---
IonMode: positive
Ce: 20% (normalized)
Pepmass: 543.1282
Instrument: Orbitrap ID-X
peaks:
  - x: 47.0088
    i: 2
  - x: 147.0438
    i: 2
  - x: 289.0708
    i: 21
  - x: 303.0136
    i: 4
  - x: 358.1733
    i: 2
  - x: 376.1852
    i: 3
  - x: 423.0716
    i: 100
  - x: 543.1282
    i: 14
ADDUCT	[M+H]+
FORMULA	C30H22O10
NAME	Rhusflavone
SMILES	O=C1CC(c2ccc(O)cc2)Oc2cc(O)c(-c3c(O)cc(O)c4c3OC(c3ccc(O)cc3)CC4=O)c(O)c21
MAIN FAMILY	Anacardiaceae
